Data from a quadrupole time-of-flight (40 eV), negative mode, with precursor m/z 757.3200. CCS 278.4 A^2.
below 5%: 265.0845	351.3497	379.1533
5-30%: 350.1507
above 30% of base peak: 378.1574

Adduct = [2M-H]-
Neutral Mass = 379.1644
Formula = C20H21N5O3
Fragments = 378.1574 C20H20N5O3-
Groups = amide, benzene ring
Smiles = Cc1nnnn1-c1cccc(NC(=O)c2cccc(OCC3CCCO3)c2)c1
